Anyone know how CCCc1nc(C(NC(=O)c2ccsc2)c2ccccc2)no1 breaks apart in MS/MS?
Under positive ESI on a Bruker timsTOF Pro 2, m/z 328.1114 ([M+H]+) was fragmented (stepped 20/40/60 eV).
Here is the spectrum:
LOW ABUNDANCE: 77.0399,82.9961,117.0582,216.0485. LESS ABUNDANT: 102.0475,104.0505,159.0563. ABUNDANT: 110.9909,131.0614,132.0472,201.1036.
Ion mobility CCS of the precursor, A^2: 267.0
